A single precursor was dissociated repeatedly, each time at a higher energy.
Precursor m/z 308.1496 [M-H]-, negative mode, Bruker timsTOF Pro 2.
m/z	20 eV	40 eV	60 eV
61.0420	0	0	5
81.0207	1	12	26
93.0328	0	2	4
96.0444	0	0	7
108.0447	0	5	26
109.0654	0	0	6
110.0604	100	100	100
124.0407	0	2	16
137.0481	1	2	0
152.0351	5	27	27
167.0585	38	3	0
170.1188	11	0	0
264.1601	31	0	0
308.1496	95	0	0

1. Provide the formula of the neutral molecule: C16H23NO5
2. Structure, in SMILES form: Cc1oc(CNC(=O)COC2CCCC(C)C2)cc1C(=O)O
3. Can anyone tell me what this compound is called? 2-methyl-5-({2-[(3-methylcyclohexyl)oxy]acetamido}methyl)furan-3-carboxylic acid
